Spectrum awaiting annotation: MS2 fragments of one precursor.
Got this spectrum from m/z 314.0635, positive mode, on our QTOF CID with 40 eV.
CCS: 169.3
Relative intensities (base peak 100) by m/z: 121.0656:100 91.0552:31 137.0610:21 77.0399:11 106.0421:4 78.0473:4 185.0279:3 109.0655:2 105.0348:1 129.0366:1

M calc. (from [M+H]+): 314.0635 - 1.0073 = 313.0562 Da
Formula: C12H15N3O3S2, +2.4 ppm, RDBE 7 (one of 63 candidates at 10 ppm).
Breaking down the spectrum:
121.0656 C8H9O+, loss of C4H7N3O2S2
91.0552 C7H7+, loss of C5H9N3O3S2
78.0473 C6H6+, loss of C6H10N3O3S2
77.0399 C6H5+, loss of C6H11N3O3S2; phenyl
Substructures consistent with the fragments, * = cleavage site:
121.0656 *c1ccc(OC)cc1C
91.0552 *c1ccc(*)c(C)c1
So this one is N-(5-ethyl-1,3,4-thiadiazol-2-yl)-4-methoxy-2-methylbenzene-1-sulfonamide, C12H15N3O3S2, with SMILES CCc1nnc(NS(=O)(=O)c2ccc(OC)cc2C)s1.
